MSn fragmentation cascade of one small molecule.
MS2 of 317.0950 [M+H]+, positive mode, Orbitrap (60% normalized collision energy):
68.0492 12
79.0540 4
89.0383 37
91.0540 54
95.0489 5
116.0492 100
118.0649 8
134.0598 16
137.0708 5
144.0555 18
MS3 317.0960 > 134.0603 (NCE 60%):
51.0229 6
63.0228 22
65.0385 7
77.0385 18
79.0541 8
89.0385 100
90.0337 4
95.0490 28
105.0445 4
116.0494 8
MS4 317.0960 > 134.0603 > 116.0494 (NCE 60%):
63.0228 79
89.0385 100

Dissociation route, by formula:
C16H17N2O3S+ -(C8H9NO2S)-> C8H8NO+ -(H2O)-> C8H6N+
{"formula": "C16H16N2O3S", "smiles": "Cc1cccc(S(=O)(=O)N2CC3C4C=CC(O4)C3C2)c1C#N"}
